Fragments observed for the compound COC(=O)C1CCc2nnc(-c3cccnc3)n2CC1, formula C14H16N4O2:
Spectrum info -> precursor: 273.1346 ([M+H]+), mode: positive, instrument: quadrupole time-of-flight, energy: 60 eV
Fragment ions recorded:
77.0386:35[C6H5+] 78.0344:201[C5H4N+] 92.0498:81 104.0496:37 105.0452:999[C6H5N2+] 119.0608:41[C7H7N2+] 131.0604:36 159.0673:57[C8H7N4+] 160.0754:109 173.0827:139[C9H9N4+] 185.0822:61[C10H9N4+] 197.0831:291[C11H9N4+] 211.0984:39[C12H11N4+] 213.1136:43[C12H13N4+]
CCS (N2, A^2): 162.7
